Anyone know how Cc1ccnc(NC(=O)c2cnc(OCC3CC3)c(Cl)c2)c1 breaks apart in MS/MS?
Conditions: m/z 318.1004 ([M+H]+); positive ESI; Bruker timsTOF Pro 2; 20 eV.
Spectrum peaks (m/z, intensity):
strong (>30%): 264.0540 [C12H11ClN3O2+] 318.1008 [C16H17ClN3O2+]
medium (5-30%): 210.0320 [C10H9ClNO2+] 246.0434 [C12H9ClN3O+] 300.0904 [C16H15ClN3O+]
weak (<5%): 109.0761 [C6H9N2+] 155.9849 [C6H3ClNO2+]
CCS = 181.1
